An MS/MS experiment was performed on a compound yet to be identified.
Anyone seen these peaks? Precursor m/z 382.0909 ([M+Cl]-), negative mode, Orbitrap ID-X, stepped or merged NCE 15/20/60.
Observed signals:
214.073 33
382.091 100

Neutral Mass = 347.1230
Formula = C15H17N5O5
Rdbe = 10
Np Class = Alkaloids > Pseudoalkaloids > Purine alkaloids
Smiles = OCC1OC(n2cnc3c(NCc4ccco4)ncnc32)C(O)C1O
Name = Kinetin riboside
